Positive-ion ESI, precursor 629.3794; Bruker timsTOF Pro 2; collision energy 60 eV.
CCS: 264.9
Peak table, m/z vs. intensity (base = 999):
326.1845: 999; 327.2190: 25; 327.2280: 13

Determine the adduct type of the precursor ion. [2M+Na]+
What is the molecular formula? C17H25N3O2
